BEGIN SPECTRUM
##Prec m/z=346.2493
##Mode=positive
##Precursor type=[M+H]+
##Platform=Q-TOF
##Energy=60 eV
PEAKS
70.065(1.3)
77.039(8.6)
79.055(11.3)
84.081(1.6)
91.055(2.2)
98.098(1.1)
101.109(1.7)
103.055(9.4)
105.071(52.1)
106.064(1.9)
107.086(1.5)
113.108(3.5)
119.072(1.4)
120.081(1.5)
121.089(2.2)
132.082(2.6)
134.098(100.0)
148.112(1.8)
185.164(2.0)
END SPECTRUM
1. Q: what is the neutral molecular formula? C20H31N3O2
2. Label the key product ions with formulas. 134.098 C9H12N+, 105.071 C8H9+, 79.055 C6H7+
3. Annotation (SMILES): Cc1cccc(C)c1NCC(=O)N1CCCN(C2CCOCC2)CC1
4. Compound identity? 2-[(2,6-dimethylphenyl)amino]-1-[4-(oxan-4-yl)-1,4-diazepan-1-yl]ethan-1-one
